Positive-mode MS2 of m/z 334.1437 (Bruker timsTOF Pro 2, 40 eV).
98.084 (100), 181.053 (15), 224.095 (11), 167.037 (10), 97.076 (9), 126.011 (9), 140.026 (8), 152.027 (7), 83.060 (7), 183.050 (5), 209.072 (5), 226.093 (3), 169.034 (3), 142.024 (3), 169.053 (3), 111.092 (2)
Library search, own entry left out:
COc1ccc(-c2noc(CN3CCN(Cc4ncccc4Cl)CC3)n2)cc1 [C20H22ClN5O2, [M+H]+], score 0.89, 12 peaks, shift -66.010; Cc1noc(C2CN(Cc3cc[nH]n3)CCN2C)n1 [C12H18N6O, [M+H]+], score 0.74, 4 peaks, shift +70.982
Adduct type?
[M+H]+
What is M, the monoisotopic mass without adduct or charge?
333.1356
Formulas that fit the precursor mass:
C16H20ClN5O (+2.4 ppm), C15H25Cl2N3O (-3.1 ppm), C13H24ClN5OS (-7.8 ppm); 54 CHNOPSFCl formulas within 10 ppm
Molecular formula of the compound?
C16H20ClN5O
Main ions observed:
224.095 C11H15ClN3+; 181.053 C9H10ClN2+; 167.037 C8H8ClN2+; 152.027 C8H7ClN+; 140.026 C7H7ClN+; 126.011 C6H5ClN+; 98.084 C5H10N2+; 97.076 C5H9N2+
Enter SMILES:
Clc1ccc(CN2CCN(Cc3noc(C4CC4)n3)CC2)nc1
